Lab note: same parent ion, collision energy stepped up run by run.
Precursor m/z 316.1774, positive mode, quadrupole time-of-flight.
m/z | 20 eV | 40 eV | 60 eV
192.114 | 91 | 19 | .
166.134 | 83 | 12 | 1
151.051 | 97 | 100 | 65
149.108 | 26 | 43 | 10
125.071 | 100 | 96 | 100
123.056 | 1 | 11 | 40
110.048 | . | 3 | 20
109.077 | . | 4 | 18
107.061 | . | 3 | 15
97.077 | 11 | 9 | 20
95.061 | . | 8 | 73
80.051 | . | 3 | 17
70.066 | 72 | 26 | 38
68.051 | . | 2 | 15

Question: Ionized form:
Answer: [M+H]+
Question: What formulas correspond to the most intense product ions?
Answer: 192.114 C10H14N3O+; 166.134 C9H16N3+; 151.051 C7H7N2O2+; 149.108 C9H13N2+; 125.071 C6H9N2O+; 123.056 C6H7N2O+; 109.077 C6H9N2+; 107.061 C6H7N2+
Question: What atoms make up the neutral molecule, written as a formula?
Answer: C16H21N5O2
Question: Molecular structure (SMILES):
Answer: Cc1n[nH]c(C)c1C1CCCN1C(=O)Nc1cccn(C)c1=O
